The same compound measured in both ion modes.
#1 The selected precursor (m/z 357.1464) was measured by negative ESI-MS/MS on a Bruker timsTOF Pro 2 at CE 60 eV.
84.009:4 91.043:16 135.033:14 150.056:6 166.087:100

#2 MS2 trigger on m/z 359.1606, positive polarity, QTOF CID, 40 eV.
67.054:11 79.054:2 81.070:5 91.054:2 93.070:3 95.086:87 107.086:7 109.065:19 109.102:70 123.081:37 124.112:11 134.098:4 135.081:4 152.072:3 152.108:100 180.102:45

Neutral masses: 358.1537 from 357.1464 as [M-H]-; 358.1533 from 359.1606 as [M+H]+.
Anyone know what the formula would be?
C19H22N2O5
Fragment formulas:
from the [M+H]+ precursor, 180.102 C10H14NO2+, 152.108 C9H14NO+, 123.081 C8H11O+, 109.102 C8H13+, 95.086 C7H11+
Structure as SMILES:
COC(=O)c1ccc(NC(=O)CN2C(=O)CC3(CCCCC3)C2=O)cc1
